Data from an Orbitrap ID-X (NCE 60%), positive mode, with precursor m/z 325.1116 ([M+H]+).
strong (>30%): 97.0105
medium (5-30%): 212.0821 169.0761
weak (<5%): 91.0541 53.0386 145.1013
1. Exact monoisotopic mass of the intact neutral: 324.1045
2. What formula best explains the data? C17H16N4OS
3. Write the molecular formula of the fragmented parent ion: C17H17N4OS+
4. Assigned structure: O=C(NCc1cccs1)NCc1cccnc1-c1cccnc1
